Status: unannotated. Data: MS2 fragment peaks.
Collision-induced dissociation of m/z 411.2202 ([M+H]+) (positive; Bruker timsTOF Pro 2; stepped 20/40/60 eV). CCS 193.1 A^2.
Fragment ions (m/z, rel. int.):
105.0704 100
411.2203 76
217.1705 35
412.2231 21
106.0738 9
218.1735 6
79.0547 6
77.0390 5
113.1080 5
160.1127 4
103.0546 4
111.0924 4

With [M+H]+ as the ion type, we get M = 411.2202 - 1.0073 = 410.2129.
Taking C23H27FN4O2 from the 84 candidates at 10 ppm (+2.7 ppm error, RDBE 12).
With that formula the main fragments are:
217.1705 C14H21N2+, loss of C9H7FN2O2
113.1080 C6H13N2+, loss of C17H15FN2O2
111.0924 C6H11N2+, loss of C17H17FN2O2
105.0704 C8H9+, loss of C15H19FN4O2
103.0546 C8H7+, loss of C15H21FN4O2
79.0547 C6H7+, loss of C17H21FN4O2
77.0390 C6H5+, loss of C17H23FN4O2; phenyl
Each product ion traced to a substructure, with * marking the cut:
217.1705 *CN1CCCN(Cc2ccccc2C)CC1
105.0704 *Cc1ccccc1C
103.0546 *Cc1ccccc1C
This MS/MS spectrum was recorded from Cc1ccccc1CN1CCCN(Cc2nc(COc3ccc(F)cc3)no2)CC1, which has the formula C23H27FN4O2.
